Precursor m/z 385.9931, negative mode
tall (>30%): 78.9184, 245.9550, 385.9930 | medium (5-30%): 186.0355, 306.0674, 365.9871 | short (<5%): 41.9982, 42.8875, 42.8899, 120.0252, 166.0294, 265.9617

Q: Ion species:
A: [M-H]-
Q: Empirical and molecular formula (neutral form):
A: C17H11BrFN3O2
Q: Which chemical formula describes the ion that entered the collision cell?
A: C17H10BrFN3O2-
Q: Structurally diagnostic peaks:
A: 78.9184 = bromide; 41.9982 = cyanate
Q: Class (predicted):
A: Organic oxygen compounds > Organooxygen compounds > Carbonyl compounds
Q: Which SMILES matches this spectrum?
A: O=C(Nc1cccnc1)c1cc(C(=O)c2c(F)cccc2Br)c[nH]1
Q: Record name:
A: ERK5-IN-2
Q: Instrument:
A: Orbitrap ID-X
Q: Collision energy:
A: stepped or merged NCE 20/45/60
